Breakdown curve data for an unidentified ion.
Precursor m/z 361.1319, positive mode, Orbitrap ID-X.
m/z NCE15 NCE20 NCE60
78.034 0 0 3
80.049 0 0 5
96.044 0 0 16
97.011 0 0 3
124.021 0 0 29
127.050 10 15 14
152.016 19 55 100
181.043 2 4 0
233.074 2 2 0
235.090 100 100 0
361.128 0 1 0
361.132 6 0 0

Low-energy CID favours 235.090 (C12H15N2OS+), whereas high-energy CID favours 152.016 (C7H6NOS+).
adduct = [M+H]+
fragments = 235.090 C12H15N2OS+, 152.016 C7H6NOS+, 127.050 C5H7N2O2+, 124.021 C6H6NS+, 96.044 C5H6NO+
formula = C17H20N4O3S
smiles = COc1cnc(OC2CCN(C(=O)c3cccnc3SC)CC2)nc1
